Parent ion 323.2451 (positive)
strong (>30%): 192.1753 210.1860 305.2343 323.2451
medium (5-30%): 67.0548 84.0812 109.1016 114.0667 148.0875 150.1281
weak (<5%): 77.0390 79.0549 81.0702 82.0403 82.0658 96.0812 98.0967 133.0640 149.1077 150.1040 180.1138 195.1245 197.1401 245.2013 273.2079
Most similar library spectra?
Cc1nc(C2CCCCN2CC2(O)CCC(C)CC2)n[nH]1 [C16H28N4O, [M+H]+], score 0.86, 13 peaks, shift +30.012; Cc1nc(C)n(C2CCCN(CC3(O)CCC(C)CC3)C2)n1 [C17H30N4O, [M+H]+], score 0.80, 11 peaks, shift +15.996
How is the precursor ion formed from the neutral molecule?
[M+H]+
Molecular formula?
C17H30N4O2
Assign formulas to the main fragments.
305.2343 C17H29N4O+; 210.1860 C13H24NO+; 192.1753 C13H22N+; 109.1016 C8H13+; 84.0812 C5H10N+
Structure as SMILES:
COCc1n[nH]c(C2CCCCN2CC2(O)CCC(C)CC2)n1
Which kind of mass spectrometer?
Bruker timsTOF Pro 2
Energy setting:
stepped 20/40/60 eV
Collision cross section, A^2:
180.2
